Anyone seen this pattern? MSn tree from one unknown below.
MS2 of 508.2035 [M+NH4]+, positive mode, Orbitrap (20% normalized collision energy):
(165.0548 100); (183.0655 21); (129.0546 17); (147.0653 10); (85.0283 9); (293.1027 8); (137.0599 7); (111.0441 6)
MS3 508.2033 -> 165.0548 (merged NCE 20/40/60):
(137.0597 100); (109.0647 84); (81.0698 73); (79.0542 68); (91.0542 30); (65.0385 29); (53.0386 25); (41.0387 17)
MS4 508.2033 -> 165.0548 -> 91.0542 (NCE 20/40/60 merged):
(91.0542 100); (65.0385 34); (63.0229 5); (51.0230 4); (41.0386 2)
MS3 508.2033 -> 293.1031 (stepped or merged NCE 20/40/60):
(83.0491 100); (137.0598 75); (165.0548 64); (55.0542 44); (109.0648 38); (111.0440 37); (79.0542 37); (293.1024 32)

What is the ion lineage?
C21H34NO13+ -(C12H25NO10)-> C9H9O3+ -(C2H2O3)-> C7H7+
C21H34NO13+ -(C6H17NO7)-> C15H17O6+
formula	C21H30O13
class	Prenol lipids / Terpene glycosides
name	Teucardoside
smiles	CC1=CC(=O)C2(OC3OC(C)C(O)C(O)C3O)C=COC(OC3OC(CO)C(O)C(O)C3O)C12
